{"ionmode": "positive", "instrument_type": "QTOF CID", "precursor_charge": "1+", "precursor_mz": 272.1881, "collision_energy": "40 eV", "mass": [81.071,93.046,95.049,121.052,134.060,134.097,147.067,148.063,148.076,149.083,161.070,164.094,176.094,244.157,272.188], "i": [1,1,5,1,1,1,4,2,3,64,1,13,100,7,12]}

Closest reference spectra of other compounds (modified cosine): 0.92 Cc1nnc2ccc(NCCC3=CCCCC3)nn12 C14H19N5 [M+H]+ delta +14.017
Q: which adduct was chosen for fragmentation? [M+H]+
Exact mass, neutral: 271.1797
What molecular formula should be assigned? C15H21N5
Which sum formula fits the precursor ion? C15H22N5+
Main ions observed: 244.157 C13H18N5+, 176.094 C8H10N5+, 164.094 C7H10N5+, 149.083 C7H9N4+, 147.067 C7H7N4+
Neutral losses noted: C2H4 (ethylene) to 244.157
Resolved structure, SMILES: CCc1nnc2ccc(NCCC3=CCCCC3)nn12
